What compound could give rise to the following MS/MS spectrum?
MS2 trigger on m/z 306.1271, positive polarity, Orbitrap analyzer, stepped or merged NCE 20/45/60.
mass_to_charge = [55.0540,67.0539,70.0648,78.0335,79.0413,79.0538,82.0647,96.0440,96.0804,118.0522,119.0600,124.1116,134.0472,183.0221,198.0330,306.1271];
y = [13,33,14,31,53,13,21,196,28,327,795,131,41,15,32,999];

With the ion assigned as [M+H]+, the free molecule has mass 306.1271 - 1.0073 = 305.1198.
Elemental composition C15H19N3O2S (+0.1 ppm, RDBE 8), picked from 20 formulas within 5 ppm.
Interpretation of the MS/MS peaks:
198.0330 C7H8N3O2S+, loss of C8H12
124.1116 C8H14N+, loss of C7H6N2O2S
119.0600 C7H7N2+, loss of C8H13NO2S
118.0522 C7H6N2+, loss of C8H14NO2S
79.0413 C5H5N+, loss of C10H15N2O2S
67.0539 C5H7+, loss of C10H13N3O2S
Rough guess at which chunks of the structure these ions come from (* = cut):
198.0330 *N(*)S(=O)(=O)c1cnc2ccccn12
124.1116 *N1CCCC(C2CC2)C1
119.0600 *c1cnc2ccccn12
118.0522 *c1cnc2ccccn12
Final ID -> C1C(C2CC2)CCCN1S(=O)(=O)c1cnc2ccccn12 | C15H19N3O2S
